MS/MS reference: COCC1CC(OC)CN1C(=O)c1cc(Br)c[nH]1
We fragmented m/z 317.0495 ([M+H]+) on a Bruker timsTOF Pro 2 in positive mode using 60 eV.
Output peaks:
67.0413=20
80.0494=40
82.0653=100
114.0916=37
143.9447=32
171.9395=33
